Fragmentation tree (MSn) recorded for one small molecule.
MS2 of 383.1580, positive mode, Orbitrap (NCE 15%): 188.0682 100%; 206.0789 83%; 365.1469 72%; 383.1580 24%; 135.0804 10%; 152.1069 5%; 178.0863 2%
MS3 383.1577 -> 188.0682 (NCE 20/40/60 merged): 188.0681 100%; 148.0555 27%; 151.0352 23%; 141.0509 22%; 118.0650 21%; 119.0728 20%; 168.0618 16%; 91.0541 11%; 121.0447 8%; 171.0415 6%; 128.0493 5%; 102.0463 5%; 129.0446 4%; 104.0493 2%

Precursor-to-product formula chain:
C19H22F3N2O3+ -(C10H13NO3)-> C9H9F3N+
{"adduct": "[M+H]+", "formula": "C19H21F3N2O3", "smiles": "COc1ccc(CCNC(=O)NCC(O)c2ccc(C(F)(F)F)cc2)cc1"}
